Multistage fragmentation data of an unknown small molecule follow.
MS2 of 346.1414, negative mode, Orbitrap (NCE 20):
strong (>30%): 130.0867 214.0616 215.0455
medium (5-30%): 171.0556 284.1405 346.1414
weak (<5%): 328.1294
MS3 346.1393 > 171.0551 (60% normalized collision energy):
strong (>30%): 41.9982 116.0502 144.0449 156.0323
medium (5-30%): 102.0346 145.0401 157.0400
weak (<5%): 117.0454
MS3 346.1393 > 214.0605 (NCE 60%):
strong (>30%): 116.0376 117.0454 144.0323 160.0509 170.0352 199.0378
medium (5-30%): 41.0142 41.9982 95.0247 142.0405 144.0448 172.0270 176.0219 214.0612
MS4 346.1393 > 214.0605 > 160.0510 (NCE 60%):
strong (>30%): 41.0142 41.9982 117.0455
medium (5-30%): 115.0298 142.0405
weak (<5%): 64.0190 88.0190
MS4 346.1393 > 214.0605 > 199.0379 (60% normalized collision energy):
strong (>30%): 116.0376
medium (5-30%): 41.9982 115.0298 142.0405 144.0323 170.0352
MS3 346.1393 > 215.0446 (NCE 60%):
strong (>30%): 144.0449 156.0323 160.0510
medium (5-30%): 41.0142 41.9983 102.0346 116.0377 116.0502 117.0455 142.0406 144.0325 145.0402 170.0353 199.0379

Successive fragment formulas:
C17H20N3O5- -(C7H13NO4)-> C10H7N2O-
C17H20N3O5- -(C6H12O3)-> C11H8N3O2- -(C3H2O)-> C8H6N3O-
C17H20N3O5- -(C6H12O3)-> C11H8N3O2- -(CH3)-> C10H5N3O2-
C17H20N3O5- -(C6H13NO2)-> C11H7N2O3-
Question: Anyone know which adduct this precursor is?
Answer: [M-H]-
Question: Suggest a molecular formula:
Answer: C17H21N3O5
Question: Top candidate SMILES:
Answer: CCC(C)C(NC(=O)C(C)n1c(=O)[nH]c2ccccc2c1=O)C(=O)O
Question: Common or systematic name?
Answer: EiM07-17663
